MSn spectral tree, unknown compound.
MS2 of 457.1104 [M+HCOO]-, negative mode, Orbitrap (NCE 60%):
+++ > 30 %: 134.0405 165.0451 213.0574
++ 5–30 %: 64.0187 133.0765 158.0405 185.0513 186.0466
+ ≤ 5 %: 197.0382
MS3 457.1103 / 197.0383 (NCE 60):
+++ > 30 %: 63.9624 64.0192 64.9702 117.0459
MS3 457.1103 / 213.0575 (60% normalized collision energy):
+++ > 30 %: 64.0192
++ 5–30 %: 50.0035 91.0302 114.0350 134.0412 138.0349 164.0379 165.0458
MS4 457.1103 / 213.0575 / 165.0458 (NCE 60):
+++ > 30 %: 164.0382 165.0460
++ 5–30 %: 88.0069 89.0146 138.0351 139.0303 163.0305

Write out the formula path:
C20H18FN6O4S-, minus C12H9FN4O2 gives C8H9N2O2S-
Which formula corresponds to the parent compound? C19H17FN6O2S
Canonical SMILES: CNS(=O)(=O)c1ccc(CNc2ccc3nnc(-c4ccccc4F)n3n2)cc1
